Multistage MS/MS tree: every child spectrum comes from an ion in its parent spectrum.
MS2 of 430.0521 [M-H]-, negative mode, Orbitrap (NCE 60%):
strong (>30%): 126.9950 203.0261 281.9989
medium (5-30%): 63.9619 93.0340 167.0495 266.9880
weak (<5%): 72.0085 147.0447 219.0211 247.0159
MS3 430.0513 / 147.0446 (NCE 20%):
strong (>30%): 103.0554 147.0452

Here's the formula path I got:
C21H17ClNO5S-, minus C12H10ClNO3S gives C9H7O2-
- Suggest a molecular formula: C21H18ClNO5S
- Inferred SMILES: O=C(O)C(Cc1ccccc1)NS(=O)(=O)c1ccc(Oc2ccccc2Cl)cc1
